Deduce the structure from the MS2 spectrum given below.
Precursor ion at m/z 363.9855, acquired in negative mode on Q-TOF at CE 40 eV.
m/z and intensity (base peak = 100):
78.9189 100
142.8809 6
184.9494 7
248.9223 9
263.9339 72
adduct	[M-H]-
formula	C12H16BrNO5S
rdbe	5
groups	carboxylic acid; methoxy; sulfonamide; benzene ring; aryl bromide
smiles	CCCC(NS(=O)(=O)c1ccc(OC)cc1Br)C(=O)O
name	2-(2-bromo-4-methoxybenzenesulfonamido)pentanoic acid
